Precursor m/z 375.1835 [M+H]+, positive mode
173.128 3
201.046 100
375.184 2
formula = C21H27ClN2O2
fragments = 201.046 C13H10Cl+
class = Benzene and substituted derivatives / Diphenylmethanes
name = hydroxyzine
smiles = OCCOCCN1CCN(C(c2ccccc2)c2ccc(Cl)cc2)CC1
instrument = Orbitrap ID-X
collision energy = 20% (normalized)
